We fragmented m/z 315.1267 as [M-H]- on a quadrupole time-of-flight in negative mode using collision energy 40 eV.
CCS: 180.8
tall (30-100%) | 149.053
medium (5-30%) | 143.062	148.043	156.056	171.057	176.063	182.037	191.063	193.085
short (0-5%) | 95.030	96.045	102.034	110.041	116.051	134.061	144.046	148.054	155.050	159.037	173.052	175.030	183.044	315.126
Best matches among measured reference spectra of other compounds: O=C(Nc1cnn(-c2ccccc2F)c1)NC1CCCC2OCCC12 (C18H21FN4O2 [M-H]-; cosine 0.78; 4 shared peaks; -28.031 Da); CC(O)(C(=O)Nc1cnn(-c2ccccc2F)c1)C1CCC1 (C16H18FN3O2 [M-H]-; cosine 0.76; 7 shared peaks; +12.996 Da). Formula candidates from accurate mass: C16H17FN4O2 (+1.3 ppm), C16H25FOS2 (+2.8 ppm), C16H20N4OS (-5.7 ppm), C8H22ClFN8S (-6.6 ppm), C10H22ClFN4O4 (+8.3 ppm); 47 CHNOPSFCl formulas within 10 ppm. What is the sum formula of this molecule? C16H17FN4O2. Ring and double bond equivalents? 10. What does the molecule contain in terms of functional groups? amide; lactam; benzene ring; pyrazole; aryl fluoride. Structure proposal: O=C(CC1CCCC(=O)N1)Nc1cnn(-c2ccccc2F)c1.
